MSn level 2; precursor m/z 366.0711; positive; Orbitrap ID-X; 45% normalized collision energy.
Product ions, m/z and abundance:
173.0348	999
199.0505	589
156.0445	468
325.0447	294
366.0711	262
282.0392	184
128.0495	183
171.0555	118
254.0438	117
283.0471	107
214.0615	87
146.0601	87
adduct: [M+H]+
formula: C19H12FN3O2S
groups: benzene ring; thiophene; aryl fluoride
smiles: CC1=NN=C(c2cc3c(F)cccc3s2)c2cc3oc(=O)[nH]c3cc2C1
name: Afizagabar
